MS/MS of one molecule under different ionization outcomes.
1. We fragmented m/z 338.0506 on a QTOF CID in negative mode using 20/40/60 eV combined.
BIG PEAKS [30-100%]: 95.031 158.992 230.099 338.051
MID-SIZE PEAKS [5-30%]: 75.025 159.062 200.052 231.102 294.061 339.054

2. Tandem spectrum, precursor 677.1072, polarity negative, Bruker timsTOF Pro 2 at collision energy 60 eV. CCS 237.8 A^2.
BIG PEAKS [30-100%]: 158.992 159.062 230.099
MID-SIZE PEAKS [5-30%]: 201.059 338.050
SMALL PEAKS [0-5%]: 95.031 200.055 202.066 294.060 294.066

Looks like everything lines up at 339.0579 from 338.0506 as [M-H]-, 339.0572 from 677.1072 as [2M-H]- neutral.
Question: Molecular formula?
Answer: C15H14FNO5S
Question: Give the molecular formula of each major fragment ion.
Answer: from the [2M-H]- precursor, 338.050 C15H13FNO5S-; 294.060 C14H13FNO3S-; 158.992 C6H4FO2S-; 95.031 C6H4F-
Question: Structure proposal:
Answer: CCN(c1cccc(O)c1)S(=O)(=O)c1cc(F)cc(C(=O)O)c1
Question: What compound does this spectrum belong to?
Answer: 3-[ethyl(3-hydroxyphenyl)sulfamoyl]-5-fluorobenzoic acid
